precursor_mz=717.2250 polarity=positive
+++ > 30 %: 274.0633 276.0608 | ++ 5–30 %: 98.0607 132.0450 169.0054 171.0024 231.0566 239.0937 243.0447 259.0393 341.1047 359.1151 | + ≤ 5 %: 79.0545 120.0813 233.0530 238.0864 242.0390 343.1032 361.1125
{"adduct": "[2M+H]+", "formula": "C19H19ClN2O3", "fragments": "359.1151 C19H20ClN2O3+, 341.1047 C19H18ClN2O2+, 274.0633 C15H13ClNO2+, 169.0054 C8H6ClO2+, 132.0450 C8H6NO+", "smiles": "COc1ccc(Cl)cc1C(=O)Nc1cccc(CN2CCCC2=O)c1", "instrument": "Bruker timsTOF Pro 2", "collision_energy": "60 eV", "ccs": "241.8"}
